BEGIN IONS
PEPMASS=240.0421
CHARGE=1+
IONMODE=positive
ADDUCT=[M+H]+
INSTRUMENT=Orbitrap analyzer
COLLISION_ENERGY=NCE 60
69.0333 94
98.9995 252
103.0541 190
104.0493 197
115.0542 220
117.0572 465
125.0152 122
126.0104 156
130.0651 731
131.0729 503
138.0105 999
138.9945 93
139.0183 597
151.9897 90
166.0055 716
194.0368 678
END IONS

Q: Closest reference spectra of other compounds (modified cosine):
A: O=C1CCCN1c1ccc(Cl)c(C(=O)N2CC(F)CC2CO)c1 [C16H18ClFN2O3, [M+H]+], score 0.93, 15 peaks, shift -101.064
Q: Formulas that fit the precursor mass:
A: C11H10ClNO3 (-0.4 ppm), C7H8F3N3OS (+3.4 ppm), C5H11ClN5O2P (+3.9 ppm), C12H5F4N (-4.1 ppm); 11 CHNOPSFCl formulas within 5 ppm
Q: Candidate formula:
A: C11H10ClNO3
Q: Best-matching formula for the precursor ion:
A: C11H11ClNO3+
Q: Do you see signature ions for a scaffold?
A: 125.0152 = chlorobenzyl
Q: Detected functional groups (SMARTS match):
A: carboxylic acid, lactam, benzene ring, aryl chloride
Q: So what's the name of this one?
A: 2-CHLORO-5-(2-OXOPYRROLIDIN-1-YL)BENZOIC ACID
Q: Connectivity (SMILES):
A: O=C(O)c1cc(N2CCCC2=O)ccc1Cl
